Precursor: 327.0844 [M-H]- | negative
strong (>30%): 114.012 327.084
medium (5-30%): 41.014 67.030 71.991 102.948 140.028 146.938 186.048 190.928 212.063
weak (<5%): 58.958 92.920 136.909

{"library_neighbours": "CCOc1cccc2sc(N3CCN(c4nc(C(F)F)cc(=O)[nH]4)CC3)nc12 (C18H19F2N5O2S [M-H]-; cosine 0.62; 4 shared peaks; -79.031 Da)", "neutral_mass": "328.0918", "candidate_formulas": "C12H14F2N6OS (-0.3 ppm), C22H16OS (-1.6 ppm), C11H21O9P (-2.0 ppm), C12H22FO5PS (+2.2 ppm), C7H9F5N10 (-4.6 ppm); 37 CHNOPSFCl formulas within 5 ppm", "formula": "C12H14F2N6OS", "fragments": "114.012 C3H4N3S-; 67.030 C3H3N2-", "smiles": "N1(c2nc(C(F)F)cc(=O)[nH]2)CCN(c2nc(C)ns2)CC1", "instrument": "Orbitrap ID-X", "collision_energy": "NCE 20/30/45/60 merged"}
